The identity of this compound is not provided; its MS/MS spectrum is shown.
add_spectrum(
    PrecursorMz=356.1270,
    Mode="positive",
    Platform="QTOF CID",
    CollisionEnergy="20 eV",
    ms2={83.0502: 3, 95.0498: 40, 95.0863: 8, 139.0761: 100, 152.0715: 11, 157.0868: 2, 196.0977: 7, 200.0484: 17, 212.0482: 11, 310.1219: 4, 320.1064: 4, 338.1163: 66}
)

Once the [M+H]+ adduct is accounted for, M = 356.1270 - 1.0073 = 355.1197 Da.
79 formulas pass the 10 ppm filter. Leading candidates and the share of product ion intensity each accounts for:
C17H22ClNO5 +3.0 ppm, 97%
C16H22NO6P +3.5 ppm, 99%
C15H24ClF2NO2S +3.6 ppm, 95%
C14H24F2NO3PS +4.1 ppm, 99%
C15H18FN3O6 +5.0 ppm, 97%
Candidates C17H22ClNO5 and C16H22NO6P explain the spectrum equally; C17H22ClNO5 is correct (+3.0 ppm, RDBE 7).
Fragment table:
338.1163 C17H21ClNO4+, loss of water (H2O)
212.0482 C10H11ClNO2+, loss of C7H12O3
152.0715 C8H10NO2+, loss of C9H13ClO3
139.0761 C8H11O2+, loss of C9H12ClNO3
95.0498 C6H7O+, loss of C11H16ClNO4
The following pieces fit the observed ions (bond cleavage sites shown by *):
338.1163 *C(=O)C(CNC(=O)COc1cc(C)ccc1Cl)C1CCOCC1
212.0482 *CNC(=O)COc1cc(C)ccc1Cl
139.0761 *CC(C(*)=O)C1CCOCC1
95.0498 *C(*)C1CCOCC1
The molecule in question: 3-[2-(2-chloro-5-methylphenoxy)acetamido]-2-(oxan-4-yl)propanoic acid (C17H22ClNO5), SMILES Cc1ccc(Cl)c(OCC(=O)NCC(C(=O)O)C2CCOCC2)c1.
